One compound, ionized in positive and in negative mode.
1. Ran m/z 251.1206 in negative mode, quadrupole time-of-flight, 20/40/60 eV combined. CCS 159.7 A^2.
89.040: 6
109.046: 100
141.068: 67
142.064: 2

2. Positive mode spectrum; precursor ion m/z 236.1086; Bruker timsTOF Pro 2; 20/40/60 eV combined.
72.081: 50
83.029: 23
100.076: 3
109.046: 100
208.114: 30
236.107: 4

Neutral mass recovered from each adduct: 252.1279 from 251.1206 as [M-H]-, 252.1279 from 236.1086 as [M+H-NH3]+.
Best-fit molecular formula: C13H17FN2O2. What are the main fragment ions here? from the [M+H-NH3]+ precursor, 208.114 C12H15FNO+; 109.046 C7H6F+; 100.076 C5H10NO+; 72.081 C4H10N+. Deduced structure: Fc1cccc(CC(=O)NCC(C)(C)C(N)=O)c1.
